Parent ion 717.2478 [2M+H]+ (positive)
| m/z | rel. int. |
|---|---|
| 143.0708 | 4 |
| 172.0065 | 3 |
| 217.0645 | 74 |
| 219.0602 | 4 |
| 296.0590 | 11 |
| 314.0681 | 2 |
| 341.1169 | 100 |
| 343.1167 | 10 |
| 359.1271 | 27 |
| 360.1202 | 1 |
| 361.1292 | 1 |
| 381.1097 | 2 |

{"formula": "C15H22N2O6S", "fragments": "359.1271 C15H23N2O6S+, 296.0590 C13H14NO5S+, 217.0645 C8H13N2O3S+, 172.0065 C6H6NO3S+, 143.0708 C7H11O3+", "smiles": "CN(C)S(=O)(=O)c1ccc(O)c(NC(=O)CC(C)(C)CC(=O)O)c1", "instrument": "Bruker timsTOF Pro 2", "collision_energy": "40 eV", "ccs": "249.6"}
